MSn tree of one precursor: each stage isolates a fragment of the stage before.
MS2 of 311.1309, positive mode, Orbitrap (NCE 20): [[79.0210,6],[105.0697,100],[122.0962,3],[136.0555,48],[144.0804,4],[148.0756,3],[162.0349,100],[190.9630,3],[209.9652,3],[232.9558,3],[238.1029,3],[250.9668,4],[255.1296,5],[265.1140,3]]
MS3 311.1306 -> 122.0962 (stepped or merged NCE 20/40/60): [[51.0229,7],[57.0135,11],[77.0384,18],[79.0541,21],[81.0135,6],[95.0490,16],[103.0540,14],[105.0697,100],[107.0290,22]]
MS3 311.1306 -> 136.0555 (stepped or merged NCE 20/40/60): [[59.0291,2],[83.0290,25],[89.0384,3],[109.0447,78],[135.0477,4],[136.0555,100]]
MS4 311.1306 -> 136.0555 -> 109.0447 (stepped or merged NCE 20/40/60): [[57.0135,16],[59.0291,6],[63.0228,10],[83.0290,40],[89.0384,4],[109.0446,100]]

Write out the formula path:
C17H16FN4O+ -(C9H4FN3O)-> C8H12N+
1. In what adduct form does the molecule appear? [M+H]+
2. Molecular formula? C17H15FN4O
3. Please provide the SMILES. O=C(NCCc1ccccc1)c1cn(-c2cccc(F)c2)nn1
